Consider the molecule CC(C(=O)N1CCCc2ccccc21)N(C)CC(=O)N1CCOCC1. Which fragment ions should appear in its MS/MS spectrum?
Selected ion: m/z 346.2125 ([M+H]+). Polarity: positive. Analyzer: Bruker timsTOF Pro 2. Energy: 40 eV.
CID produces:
- 185.129 / 100 C9H17N2O2+
- 70.065 / 27 C4H8N+
- 146.097 / 18 C10H12N+
- 72.081 / 6 C4H10N+
- 114.092 / 5 C6H12NO+
- 98.060 / 3 C5H8NO+
- 100.076 / 2 C5H10NO+
Ion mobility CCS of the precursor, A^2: 186.2
